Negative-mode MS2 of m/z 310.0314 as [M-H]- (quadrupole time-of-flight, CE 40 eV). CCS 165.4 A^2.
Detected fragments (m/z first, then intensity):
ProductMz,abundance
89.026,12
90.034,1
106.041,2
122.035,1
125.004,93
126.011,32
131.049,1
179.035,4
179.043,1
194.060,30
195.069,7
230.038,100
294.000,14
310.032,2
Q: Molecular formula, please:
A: C14H14ClNO3S
Q: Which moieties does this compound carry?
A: methoxy, aniline nitrogen, sulfonamide, benzene ring, aryl chloride
Q: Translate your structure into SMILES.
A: COc1ccc(C)cc1S(=O)(=O)Nc1ccccc1Cl
